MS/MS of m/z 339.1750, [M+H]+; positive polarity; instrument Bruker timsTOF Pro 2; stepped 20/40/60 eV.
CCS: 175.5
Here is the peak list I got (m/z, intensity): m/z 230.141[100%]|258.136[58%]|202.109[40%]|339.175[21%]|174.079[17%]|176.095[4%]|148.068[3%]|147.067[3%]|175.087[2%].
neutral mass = 338.1667
precursor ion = C15H21F2N6O+
fragments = 258.136 C13H16N5O+
formula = C15H20F2N6O
rdbe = 8
groups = amide; aniline nitrogen; piperidine; imidazole; pyrimidine
smiles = CCn1cnc2c(N3CCCCC3C(=O)NCC(F)F)ncnc21
name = (2S)-N-(2,2-difluoroethyl)-1-(9-ethyl-9H-purin-6-yl)piperidine-2-carboxamide
